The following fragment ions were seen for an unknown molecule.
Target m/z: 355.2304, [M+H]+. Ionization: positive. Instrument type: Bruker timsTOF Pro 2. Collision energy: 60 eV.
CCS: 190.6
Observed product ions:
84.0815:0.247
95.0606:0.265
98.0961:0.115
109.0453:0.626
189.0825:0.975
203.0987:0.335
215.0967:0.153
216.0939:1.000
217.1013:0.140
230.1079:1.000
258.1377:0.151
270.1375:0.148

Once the [M+H]+ adduct is accounted for, M = 355.2304 - 1.0073 = 354.2231 Da.
31 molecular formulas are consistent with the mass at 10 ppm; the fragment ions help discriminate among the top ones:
C21H27FN4 +3.2 ppm, 91%
C14H35N4O2PS +3.6 ppm, 48%
C11H25F3N10 +4.4 ppm, 79%
C13H31FN6O2S +5.1 ppm, 55%
C16H30N6OS +8.3 ppm, 82%
C21H27FN4 accounts for m/z 109.0453 as C7H6F+, something the runner-up C16H30N6OS cannot do.
best_formula=C21H27FN4 ppm_error=+3.2 rdbe=10
Here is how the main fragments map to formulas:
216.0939 C12H11FN3+, loss of C9H17N
189.0825 C11H10FN2+, loss of C10H18N2
109.0453 C7H6F+, loss of C14H22N4; fluorobenzyl
95.0606 C5H7N2+, loss of C16H21FN2
84.0815 C5H10N+, loss of C16H18FN3
Each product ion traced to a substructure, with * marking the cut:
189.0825 *c1ccnc(Cc2ccc(F)cc2)n1
109.0453 *Cc1ccc(F)cc1
95.0606 *Cc1nccc(*)n1
Top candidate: 1-cyclobutyl-4-{2-[(4-fluorophenyl)methyl]pyrimidin-4-yl}-6-methyl-1,4-diazepane, C21H27FN4, SMILES CC1CN(c2ccnc(Cc3ccc(F)cc3)n2)CCN(C2CCC2)C1
